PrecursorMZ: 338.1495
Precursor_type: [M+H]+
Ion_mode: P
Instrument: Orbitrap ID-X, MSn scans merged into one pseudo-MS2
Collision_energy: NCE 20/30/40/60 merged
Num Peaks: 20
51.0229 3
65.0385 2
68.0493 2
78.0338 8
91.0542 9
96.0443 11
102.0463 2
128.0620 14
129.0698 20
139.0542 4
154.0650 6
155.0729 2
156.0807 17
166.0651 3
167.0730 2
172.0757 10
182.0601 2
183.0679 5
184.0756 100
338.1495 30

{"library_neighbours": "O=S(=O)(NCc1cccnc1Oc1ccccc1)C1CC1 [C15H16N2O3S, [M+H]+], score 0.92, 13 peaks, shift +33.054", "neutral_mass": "337.1426", "candidate_formulas": "C7H19F4N9S (+0.6 ppm), C15H23F3NO2P (+1.1 ppm), C19H19N3O3 (-1.2 ppm), C14H20ClN7O (+1.3 ppm), C13H25Cl2N5O (-4.1 ppm); 24 CHNOPSFCl formulas within 5 ppm", "formula": "C19H19N3O3", "fragments": "184.0756 C12H10NO+; 156.0807 C11H10N+; 96.0443 C5H6NO+", "groups": "amide; benzene ring; pyridine", "smiles": "Cc1noc(C)c1CC(=O)NCc1cccnc1Oc1ccccc1", "name": "2-(3,5-DIMETHYL-1,2-OXAZOL-4-YL)-N-[(2-PHENOXYPYRIDIN-3-YL)METHYL]ACETAMIDE"}
